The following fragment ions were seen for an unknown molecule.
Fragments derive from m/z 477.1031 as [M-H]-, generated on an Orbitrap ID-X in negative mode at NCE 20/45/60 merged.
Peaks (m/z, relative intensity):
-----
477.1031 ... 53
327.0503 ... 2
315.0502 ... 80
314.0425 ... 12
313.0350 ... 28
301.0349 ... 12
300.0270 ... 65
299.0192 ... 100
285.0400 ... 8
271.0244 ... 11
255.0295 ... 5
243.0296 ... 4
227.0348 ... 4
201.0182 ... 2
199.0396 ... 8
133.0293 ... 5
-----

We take [M-H]-, so the intact neutral weighs 477.1031 + 1.0073 = 478.1104 Da.
225 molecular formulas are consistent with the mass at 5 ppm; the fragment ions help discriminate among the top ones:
C23H21ClF2N2O5 -0.7 ppm, 99%
C21H17F3N4O6 +0.7 ppm, 99%
C22H22O12 -1.6 ppm, 99%
Fragment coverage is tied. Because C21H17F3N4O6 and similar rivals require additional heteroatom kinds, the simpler C22H22O12 is chosen (-1.6 ppm; RDBE 12).
Major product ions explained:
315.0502 C16H11O7-, loss of an anhydrohexose (C6H10O5)
314.0425 C16H10O7-, loss of C6H11O5
313.0350 C16H9O7-, loss of C6H12O5
301.0349 C15H9O7-, loss of C7H12O5
300.0270 C15H8O7-, loss of C7H13O5
299.0192 C15H7O7-, loss of C7H14O5
271.0244 C14H7O6-, loss of C8H14O6
Each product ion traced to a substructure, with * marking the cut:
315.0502 *Oc1cc2oc(-c3ccc(O)c(O)c3)cc(=O)c2c(O)c1OC
314.0425 *Oc1cc2oc(-c3ccc(O)c(O)c3)cc(=O)c2c(O)c1OC
313.0350 *Oc1cc2oc(-c3ccc(O)c(O)c3)cc(=O)c2c(O)c1OC
301.0349 *Oc1cc2oc(-c3ccc(O)c(O)c3)cc(=O)c2c(O)c1O*
Which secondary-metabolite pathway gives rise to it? Shikimates and Phenylpropanoids / Flavonoids / Flavones
Where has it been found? Salvia rosmarinus, Pentanema britannicum, Salvia officinalis and 5 more
These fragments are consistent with Nepitrin, C22H22O12 (COc1c(OC2OC(CO)C(O)C(O)C2O)cc2oc(-c3ccc(O)c(O)c3)cc(=O)c2c1O).
